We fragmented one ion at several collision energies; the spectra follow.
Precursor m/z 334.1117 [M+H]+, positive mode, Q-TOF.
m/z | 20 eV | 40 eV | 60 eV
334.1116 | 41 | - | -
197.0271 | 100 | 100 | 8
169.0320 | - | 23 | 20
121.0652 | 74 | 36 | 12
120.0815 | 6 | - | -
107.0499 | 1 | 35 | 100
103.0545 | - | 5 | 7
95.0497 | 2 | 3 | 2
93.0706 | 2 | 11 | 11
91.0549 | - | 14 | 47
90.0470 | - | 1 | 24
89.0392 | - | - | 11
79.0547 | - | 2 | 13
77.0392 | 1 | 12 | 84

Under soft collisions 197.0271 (C9H9O3S+) leads; under hard collisions 107.0499 (C7H7O+) leads.
Peak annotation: 197.0271 C9H9O3S+, 169.0320 C8H9O2S+, 121.0652 C8H9O+, 107.0499 C7H7O+, 93.0706 C7H9+, 91.0549 C7H7+, 90.0470 C7H6+, 89.0392 C7H5+. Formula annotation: C17H19NO4S. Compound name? 5-(5-methanesulfonyl-2-methylbenzoyl)-4H,5H,6H,7H,8H-furo[3,2-c]azepine. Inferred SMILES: Cc1ccc(S(C)(=O)=O)cc1C(=O)N1CCCc2occc2C1.
